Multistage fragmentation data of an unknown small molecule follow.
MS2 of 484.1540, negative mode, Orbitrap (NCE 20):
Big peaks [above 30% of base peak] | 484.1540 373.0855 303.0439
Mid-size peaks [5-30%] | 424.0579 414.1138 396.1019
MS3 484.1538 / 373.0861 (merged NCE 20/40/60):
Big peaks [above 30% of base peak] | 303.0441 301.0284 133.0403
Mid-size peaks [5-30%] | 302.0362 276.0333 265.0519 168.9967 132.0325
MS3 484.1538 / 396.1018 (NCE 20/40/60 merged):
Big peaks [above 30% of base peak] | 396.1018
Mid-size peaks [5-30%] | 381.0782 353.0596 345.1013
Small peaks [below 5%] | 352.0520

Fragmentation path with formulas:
C24H24ClFN5O3-, minus C3H10FNO2 gives C21H14ClN4O-
Q: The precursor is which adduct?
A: [M-H]-
Q: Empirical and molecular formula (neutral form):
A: C24H25ClFN5O3
Q: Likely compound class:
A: Benzodiazines
Q: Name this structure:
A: Afatinib
Q: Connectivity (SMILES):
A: CN(C)CC=CC(=O)Nc1cc2c(Nc3ccc(F)c(Cl)c3)ncnc2cc1OC1CCOC1
